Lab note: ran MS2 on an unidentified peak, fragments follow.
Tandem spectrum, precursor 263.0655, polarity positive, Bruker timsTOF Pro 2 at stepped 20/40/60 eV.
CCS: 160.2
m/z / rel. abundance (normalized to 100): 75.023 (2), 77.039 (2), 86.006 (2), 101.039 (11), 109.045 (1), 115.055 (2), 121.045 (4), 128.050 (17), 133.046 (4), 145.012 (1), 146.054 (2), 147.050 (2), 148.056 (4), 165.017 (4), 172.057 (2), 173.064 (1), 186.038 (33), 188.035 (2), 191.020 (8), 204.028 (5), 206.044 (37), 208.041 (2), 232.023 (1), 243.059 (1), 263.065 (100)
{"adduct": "[M+H]+", "neutral_mass": "262.0576", "precursor_ion": "C13H12FN2OS+", "fragments": "206.044 C11H9FNS+; 204.028 C11H7FNS+; 121.045 C8H6F+", "formula": "C13H11FN2OS", "rdbe": "9", "groups": "amide, benzene ring, thiazole, aryl fluoride", "smiles": "C(=Cc1ccccc1F)c1ncc(C(=O)NC)s1"}
